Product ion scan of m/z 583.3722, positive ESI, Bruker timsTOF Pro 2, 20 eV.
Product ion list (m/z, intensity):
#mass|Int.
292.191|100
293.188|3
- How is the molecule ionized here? [2M+H]+
- What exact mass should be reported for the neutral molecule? 291.1834
- Empirical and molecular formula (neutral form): C17H25NO3
- What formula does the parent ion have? C34H51N2O6+
- Which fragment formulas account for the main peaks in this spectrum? 292.191 C17H26NO3+
